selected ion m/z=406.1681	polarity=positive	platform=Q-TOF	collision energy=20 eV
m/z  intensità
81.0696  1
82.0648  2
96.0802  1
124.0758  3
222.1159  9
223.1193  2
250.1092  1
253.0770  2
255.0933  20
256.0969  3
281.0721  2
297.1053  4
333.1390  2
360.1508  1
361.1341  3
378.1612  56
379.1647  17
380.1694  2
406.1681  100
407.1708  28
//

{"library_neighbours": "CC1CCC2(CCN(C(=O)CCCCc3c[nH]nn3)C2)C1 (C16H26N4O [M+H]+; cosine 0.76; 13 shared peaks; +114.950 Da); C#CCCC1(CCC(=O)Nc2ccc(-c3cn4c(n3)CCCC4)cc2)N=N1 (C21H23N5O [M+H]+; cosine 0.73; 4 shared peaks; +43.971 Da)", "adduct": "[M+H]+", "formula": "C22H20FN5O2", "precursor_ion": "C22H21FN5O2+", "smiles": "O=C(CCCCc1c[nH]nn1)Nc1ccc(Oc2ccc(F)cc2)c2ccncc12"}
